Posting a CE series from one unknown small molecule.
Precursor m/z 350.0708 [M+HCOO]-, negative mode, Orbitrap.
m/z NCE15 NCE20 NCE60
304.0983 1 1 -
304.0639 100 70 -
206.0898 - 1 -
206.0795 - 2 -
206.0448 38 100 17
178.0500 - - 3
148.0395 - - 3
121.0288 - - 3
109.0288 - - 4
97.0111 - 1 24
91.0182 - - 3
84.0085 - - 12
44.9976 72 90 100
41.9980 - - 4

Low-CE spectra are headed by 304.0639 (C15H14NO4S-); high-CE spectra are headed by 44.9976 (CHO2-).
FRAGMENTS	304.0639 C15H14NO4S-; 97.0111 C5H5S-; 84.0085 C3H2NO2-; 44.9976 CHO2-
FORMULA	C15H15NO4S
SMILES	Cc1ccsc1C(O)CNC(=O)c1ccc2c(c1)OCO2
